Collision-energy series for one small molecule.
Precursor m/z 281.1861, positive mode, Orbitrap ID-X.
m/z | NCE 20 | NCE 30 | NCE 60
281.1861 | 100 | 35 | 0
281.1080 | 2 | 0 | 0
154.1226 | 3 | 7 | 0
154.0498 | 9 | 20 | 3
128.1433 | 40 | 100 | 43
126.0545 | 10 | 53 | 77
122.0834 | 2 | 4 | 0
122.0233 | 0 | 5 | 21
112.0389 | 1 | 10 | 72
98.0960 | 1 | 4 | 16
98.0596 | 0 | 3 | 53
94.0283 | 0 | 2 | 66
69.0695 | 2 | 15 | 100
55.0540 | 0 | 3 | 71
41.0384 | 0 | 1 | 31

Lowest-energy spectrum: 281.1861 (C15H25N2O3+) on top. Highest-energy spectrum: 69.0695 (C5H9+) on top.
1. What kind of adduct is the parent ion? [M+H]+
2. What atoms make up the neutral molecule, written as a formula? C15H24N2O3
3. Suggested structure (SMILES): CCC1CCCN(C(=O)CCc2cc(OC)no2)CC1
